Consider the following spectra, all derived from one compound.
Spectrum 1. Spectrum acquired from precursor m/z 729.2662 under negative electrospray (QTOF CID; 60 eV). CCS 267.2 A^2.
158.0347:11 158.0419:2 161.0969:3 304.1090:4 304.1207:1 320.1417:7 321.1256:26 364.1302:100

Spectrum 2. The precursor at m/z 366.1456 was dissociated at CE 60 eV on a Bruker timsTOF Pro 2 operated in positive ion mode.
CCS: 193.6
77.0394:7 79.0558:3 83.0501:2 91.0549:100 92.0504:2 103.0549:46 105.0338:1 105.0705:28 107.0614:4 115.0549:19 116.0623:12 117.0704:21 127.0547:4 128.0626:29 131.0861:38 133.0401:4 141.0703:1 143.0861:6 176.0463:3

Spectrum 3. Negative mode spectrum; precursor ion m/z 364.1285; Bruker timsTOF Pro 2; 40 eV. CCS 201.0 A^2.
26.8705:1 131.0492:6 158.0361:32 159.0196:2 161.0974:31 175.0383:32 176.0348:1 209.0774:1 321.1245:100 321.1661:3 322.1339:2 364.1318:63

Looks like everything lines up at 365.1367 from 729.2662 as [2M-H]-; 365.1383 from 366.1456 as [M+H]+; 365.1358 from 364.1285 as [M-H]- neutral.
Molecular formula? C20H19N3O4. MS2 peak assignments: from the [M-H]- precursor, 321.1245 C19H17N2O3-; 161.0974 C11H13O-; 158.0361 C8H4N3O-; 131.0492 C9H7O-. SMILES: O=C(Nc1ccc(-c2noc(=O)[nH]2)cc1)C1(c2ccccc2)CCOCC1.
